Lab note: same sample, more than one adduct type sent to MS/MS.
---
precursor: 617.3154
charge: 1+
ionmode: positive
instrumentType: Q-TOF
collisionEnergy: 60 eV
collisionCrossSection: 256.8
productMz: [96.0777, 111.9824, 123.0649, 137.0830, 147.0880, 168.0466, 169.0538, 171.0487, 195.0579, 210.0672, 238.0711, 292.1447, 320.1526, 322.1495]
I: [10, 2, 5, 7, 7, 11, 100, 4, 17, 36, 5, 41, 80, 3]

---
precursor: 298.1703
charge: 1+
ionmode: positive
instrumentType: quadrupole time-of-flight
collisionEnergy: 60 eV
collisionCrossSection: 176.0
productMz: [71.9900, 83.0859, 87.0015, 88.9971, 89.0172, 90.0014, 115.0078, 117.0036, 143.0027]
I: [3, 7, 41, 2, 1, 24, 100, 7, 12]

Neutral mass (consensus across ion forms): 297.1631 from 617.3154 as [2M+Na]+; 297.1630 from 298.1703 as [M+H]+
FORMULA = C13H23N5OS
FRAGMENTS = from the [M+H]+ precursor, 143.0027 C3H3N4OS+, 115.0078 C2H3N4S+, 90.0014 C2H4NOS+, 83.0859 C6H11+
SMILES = CC(C)(C)NC(=O)CSc1nnnn1C1CCCCC1
